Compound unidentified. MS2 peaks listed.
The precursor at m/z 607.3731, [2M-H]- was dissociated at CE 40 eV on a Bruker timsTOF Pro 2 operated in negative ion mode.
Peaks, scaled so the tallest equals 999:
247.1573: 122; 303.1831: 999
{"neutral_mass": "304.1899", "formula": "C16H24N4O2", "rdbe": "7", "name": "N-(5-cyclopropyl-1-ethyl-1H-pyrazol-3-yl)-1-propanoylpyrrolidine-3-carboxamide", "smiles": "CCC(=O)N1CCC(C(=O)Nc2cc(C3CC3)n(CC)n2)C1"}
